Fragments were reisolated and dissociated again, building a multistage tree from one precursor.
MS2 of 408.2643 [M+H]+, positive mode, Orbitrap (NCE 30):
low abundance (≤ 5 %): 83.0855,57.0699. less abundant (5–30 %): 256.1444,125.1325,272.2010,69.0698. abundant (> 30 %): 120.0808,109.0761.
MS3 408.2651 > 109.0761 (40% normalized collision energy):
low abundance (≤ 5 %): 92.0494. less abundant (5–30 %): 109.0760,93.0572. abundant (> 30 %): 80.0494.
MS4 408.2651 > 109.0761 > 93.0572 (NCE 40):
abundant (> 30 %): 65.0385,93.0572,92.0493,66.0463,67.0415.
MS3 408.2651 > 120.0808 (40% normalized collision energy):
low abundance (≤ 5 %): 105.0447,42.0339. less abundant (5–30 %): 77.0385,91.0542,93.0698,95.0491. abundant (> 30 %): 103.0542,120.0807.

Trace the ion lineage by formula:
C25H34N3O2+ -(C19H25NO2)-> C6H9N2+ -(H2N)-> C6H7N+
C25H34N3O2+ -(C17H24N2O2)-> C8H10N+
Formula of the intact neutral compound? C25H33N3O2
Annotated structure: c1ccncc1CNC(=O)C(Cc1ccccc1)NC(=O)C1CCC(C(C)C)CC1
